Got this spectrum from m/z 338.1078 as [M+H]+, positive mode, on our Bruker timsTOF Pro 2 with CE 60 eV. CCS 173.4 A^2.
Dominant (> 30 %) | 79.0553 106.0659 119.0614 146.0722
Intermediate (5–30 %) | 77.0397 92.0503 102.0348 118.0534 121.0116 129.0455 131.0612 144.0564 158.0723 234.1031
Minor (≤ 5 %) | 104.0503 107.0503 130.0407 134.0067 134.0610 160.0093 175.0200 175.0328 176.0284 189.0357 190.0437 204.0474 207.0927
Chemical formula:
C17H15N5OS
Deduced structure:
Cn1c2ccccc2n2c(SC(C(N)=O)c3ccccc3)nnc12
